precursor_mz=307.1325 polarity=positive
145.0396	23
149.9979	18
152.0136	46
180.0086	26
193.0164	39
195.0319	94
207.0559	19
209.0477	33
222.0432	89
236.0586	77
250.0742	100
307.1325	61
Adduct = [M+H]+
Neutral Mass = 306.1247
Formula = C15H19ClN4O
Groups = methoxy; tertiary amine; benzene ring; pyrimidine; aryl chloride
Smiles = COc1cc2ncnc(N3CCCN(C)CC3)c2cc1Cl
Instrument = Orbitrap ID-X, MSn scans merged into one pseudo-MS2
Collision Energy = stepped or merged NCE 20/40/45/60
